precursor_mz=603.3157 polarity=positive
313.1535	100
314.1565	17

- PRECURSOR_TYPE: [2M+Na]+
- What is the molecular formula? C16H22N2O3
- What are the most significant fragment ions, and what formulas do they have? 313.1535 C16H22N2NaO3+
- Instrument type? Bruker timsTOF Pro 2
- CE: 60 eV
- Collision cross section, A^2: 244.1
